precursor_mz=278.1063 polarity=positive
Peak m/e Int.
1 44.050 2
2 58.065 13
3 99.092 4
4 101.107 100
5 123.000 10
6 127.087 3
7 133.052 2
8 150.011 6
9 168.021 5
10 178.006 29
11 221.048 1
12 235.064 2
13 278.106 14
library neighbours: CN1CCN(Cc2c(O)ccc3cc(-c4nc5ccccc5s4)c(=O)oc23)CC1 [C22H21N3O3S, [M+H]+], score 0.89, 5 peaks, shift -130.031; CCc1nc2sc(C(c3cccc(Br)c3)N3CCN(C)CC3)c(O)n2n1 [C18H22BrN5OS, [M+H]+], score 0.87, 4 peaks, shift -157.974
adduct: [M+H]+
candidate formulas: C10H17FN3O3P (-0.5 ppm), C12H15N5OS (-2.6 ppm), C14H16ClN3O (+3.0 ppm); 13 CHNOPSFCl formulas within 5 ppm
formula: C14H16ClN3O
fragments: 178.006 C9H5ClNO+; 150.011 C8H5ClN+; 127.087 C6H11N2O+; 101.107 C5H13N2+; 99.092 C5H11N2+; 58.065 C3H8N+
smiles: CN1CCN(C(=O)c2cc3cc(Cl)ccc3[nH]2)CC1
instrument: Orbitrap ID-X
collision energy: stepped or merged NCE 20/30/60
